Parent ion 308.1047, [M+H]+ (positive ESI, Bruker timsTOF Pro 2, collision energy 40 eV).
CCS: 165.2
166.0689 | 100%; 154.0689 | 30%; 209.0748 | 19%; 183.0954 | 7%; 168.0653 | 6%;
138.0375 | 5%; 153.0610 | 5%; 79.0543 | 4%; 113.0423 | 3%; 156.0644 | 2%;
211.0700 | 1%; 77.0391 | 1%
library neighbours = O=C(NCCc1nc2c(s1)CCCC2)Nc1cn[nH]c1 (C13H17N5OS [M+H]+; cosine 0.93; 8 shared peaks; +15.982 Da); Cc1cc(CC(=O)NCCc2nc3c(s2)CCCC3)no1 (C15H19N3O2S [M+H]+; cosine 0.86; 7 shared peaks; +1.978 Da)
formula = C12H16F3N3OS
fragments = 209.0748 C10H13N2OS+, 166.0689 C9H12NS+, 154.0689 C8H12NS+
groups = urea; thiazole; trifluoromethyl
smiles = O=C(NCCc1nc2c(s1)CCCC2)NCC(F)(F)F
